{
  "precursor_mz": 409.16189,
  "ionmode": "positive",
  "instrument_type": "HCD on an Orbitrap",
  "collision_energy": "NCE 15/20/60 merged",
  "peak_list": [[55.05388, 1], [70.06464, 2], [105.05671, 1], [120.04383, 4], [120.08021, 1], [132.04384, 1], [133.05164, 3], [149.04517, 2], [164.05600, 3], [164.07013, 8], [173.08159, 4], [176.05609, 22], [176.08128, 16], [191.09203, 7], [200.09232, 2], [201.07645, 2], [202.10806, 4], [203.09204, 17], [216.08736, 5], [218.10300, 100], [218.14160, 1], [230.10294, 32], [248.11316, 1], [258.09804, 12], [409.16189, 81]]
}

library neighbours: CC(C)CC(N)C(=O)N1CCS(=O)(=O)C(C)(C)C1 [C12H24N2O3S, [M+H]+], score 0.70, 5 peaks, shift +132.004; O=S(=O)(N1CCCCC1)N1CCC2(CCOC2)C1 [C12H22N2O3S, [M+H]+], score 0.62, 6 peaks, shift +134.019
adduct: [M+H]+
formula: C20H20N6O4
fragments: 258.09804 C12H12N5O2+; 230.10294 C11H12N5O+; 218.10300 C10H12N5O+; 216.08736 C10H10N5O+; 202.10806 C10H12N5+; 176.05609 C7H6N5O+; 164.07013 C9H10NO2+; 120.04383 C7H6NO+
class: Benzoic acids and derivatives
smiles: c1(NC(=O)Cn2cnc3nc(N4CCCC4)ncc3c2=O)ccc(C(=O)OC)cc1
